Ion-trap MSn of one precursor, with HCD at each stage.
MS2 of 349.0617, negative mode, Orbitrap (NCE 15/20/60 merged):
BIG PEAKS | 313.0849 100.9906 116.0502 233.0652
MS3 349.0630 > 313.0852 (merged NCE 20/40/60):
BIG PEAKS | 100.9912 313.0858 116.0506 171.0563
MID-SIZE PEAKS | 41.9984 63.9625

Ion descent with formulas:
C16H15Cl2N4O- -(ClH)-> C16H14ClN4O-
adduct: [M+Cl]-
formula: C16H15ClN4O
smiles: O=C(c1cc2ccccc2[nH]1)N1CC(Cn2cc(Cl)cn2)C1
